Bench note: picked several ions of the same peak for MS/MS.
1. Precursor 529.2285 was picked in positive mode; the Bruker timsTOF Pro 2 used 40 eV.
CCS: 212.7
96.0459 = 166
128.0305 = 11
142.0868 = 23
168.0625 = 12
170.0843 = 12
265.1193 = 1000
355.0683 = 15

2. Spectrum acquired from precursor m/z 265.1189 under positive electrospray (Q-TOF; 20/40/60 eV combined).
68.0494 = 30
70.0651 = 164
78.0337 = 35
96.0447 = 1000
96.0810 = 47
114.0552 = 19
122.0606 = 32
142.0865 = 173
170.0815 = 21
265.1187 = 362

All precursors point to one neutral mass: 264.1106 from 529.2285 as [2M+H]+, 264.1116 from 265.1189 as [M+H]+.
{"formula": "C13H16N2O4", "fragments": "from the [M+H]+ precursor, 142.0865 C7H12NO2+, 96.0810 C6H10N+, 96.0447 C5H6NO+, 78.0337 C5H4N+, 70.0651 C4H8N+", "smiles": "CC(Oc1cccnc1)C(=O)N1CCCC1C(=O)O"}
